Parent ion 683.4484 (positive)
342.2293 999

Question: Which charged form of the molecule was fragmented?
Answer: [2M+H]+
Question: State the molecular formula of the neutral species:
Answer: C19H27N5O
Question: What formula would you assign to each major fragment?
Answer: 342.2293 C19H28N5O+
Question: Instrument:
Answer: Bruker timsTOF Pro 2
Question: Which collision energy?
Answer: 20 eV
Question: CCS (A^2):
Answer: 294.2
